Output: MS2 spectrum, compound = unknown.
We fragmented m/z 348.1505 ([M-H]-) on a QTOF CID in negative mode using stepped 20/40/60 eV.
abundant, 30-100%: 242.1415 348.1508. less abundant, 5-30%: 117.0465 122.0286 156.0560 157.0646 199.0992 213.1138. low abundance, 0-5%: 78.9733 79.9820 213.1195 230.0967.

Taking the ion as [M-H]-, the neutral mass is 348.1505 + 1.0073 = 349.1578 Da.
formula_candidates=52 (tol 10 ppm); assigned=C16H23N5O2S; error=+1.5 ppm; rdbe=8
Going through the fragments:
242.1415 C13H16N5-, loss of C3H6O2S
213.1138 C12H13N4-, loss of C4H9NO2S
199.0992 C11H11N4-, loss of C5H11NO2S
122.0286 C3H8NO2S-, loss of C13H14N4
79.9820 H2NO2S-, loss of C16H20N4
Confirmed: CCCS(=O)(=O)N1CCN(Cc2nc(N)c3ccccc3n2)CC1 (C16H23N5O2S).
